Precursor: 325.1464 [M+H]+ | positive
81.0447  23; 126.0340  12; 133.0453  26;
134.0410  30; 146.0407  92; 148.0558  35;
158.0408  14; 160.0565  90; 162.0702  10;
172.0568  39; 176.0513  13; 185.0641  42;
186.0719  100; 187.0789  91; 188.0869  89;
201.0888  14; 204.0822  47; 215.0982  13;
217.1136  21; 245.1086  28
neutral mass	324.1386
candidate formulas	C18H17FN4O (+1.5 ppm), C8H18F2N10S (-4.1 ppm), C8H21ClN10S (+9.7 ppm); 46 CHNOPSFCl formulas within 10 ppm
formula	C18H17FN4O
smiles	CN(Cc1cn[nH]c1)C(=O)c1cc(C2CC2)nc2ccc(F)cc12
name	2-cyclopropyl-6-fluoro-N-methyl-N-[(1H-pyrazol-4-yl)methyl]quinoline-4-carboxamide
instrument	Bruker timsTOF Pro 2
collision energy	60 eV
ccs	177.1
